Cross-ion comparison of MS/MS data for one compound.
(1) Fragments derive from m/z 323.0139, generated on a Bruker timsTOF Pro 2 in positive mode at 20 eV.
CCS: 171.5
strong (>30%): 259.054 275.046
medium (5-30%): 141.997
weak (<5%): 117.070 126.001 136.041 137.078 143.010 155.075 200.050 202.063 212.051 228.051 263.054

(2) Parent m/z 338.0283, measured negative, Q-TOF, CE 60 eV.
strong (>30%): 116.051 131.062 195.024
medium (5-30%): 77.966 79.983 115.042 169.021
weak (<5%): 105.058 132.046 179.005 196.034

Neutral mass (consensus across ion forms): 339.0332 from 323.0139 as [M+H-NH3]+, 339.0356 from 338.0283 as [M-H]-
formula: C13H13N3O4S2
fragments: from the [M-H]- precursor, 195.024 C8H7N2O2S-, 169.021 C7H7NO2S-, 116.051 C8H6N-, 115.042 C8H5N-, 77.966 NO2S-
smiles: NS(=O)(=O)c1ccc2c(c1)CCN2Cc1csc([N+](=O)[O-])c1
name: 1-[(5-nitrothiophen-3-yl)methyl]-2,3-dihydro-1H-indole-5-sulfonamide
